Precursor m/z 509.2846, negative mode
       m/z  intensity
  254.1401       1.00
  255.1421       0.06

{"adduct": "[2M-H]-", "formula": "C13H21NO4", "instrument": "Bruker timsTOF Pro 2", "collision_energy": "20 eV", "ccs": "223.3"}
